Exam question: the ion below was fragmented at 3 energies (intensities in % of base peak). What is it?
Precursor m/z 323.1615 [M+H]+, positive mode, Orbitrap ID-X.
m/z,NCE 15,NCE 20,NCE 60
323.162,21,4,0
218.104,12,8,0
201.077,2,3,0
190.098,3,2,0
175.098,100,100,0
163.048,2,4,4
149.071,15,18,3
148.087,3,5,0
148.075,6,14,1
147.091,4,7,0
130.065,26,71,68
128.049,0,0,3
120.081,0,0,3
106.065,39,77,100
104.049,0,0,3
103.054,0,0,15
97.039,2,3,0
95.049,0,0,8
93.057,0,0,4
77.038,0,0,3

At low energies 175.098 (C9H11N4+) dominates the spectrum; 106.065 (C7H8N+) does so at high energies.
Annotated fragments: 218.104 C10H12N5O+, 175.098 C9H11N4+, 149.071 C8H9N2O+, 106.065 C7H8N+. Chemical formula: C17H18N6O. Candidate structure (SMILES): c1cc(CCNC(=O)NCc2cn(-c3ccccc3)nn2)ccn1.
